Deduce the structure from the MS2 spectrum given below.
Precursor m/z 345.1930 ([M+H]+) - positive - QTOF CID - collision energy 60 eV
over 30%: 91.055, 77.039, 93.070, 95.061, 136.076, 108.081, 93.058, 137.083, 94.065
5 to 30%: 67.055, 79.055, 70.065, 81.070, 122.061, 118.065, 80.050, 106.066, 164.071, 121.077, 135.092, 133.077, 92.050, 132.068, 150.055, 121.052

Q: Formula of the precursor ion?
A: C18H25N4O3+
Q: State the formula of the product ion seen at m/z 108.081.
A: C7H10N+
Q: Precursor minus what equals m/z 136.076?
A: C10H15N3O2
Q: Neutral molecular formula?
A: C18H24N4O3
Q: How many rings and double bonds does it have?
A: 9
Q: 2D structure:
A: CC(C)c1cc(C(=O)N2CC(CO)C(c3cnn(C)c3)C2)cc(O)n1
